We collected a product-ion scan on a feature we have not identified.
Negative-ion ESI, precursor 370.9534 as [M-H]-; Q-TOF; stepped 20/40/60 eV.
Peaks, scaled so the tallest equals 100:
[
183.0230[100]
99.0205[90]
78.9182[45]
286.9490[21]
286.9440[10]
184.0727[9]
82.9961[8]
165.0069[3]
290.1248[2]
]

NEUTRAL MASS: 371.9602
PRECURSOR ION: C13H12BrN2O2S2-
FRAGMENTS: 286.9490 C9H8BrN2O2S-; 183.0230 C7H7N2O2S-; 99.0205 C3H3N2O2-; 82.9961 C4H3S-; 78.9182 Br-
DIAGNOSTIC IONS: 78.9182 = bromide
FORMULA: C13H13BrN2O2S2
RDBE: 8
GROUPS: amide; thiophene; aryl bromide
SMILES: O=C(CNC(=O)c1cccs1)NCCc1ccc(Br)s1
